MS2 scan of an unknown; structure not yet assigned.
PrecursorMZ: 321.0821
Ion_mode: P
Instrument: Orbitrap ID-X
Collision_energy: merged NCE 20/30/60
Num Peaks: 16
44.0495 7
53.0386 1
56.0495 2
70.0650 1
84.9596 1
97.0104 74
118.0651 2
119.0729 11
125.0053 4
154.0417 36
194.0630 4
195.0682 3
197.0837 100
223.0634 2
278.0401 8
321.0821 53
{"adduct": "[M+H]+", "formula": "C16H17ClN2OS", "smiles": "O=C(Cc1cccs1)N1CCN(c2cccc(Cl)c2)CC1"}
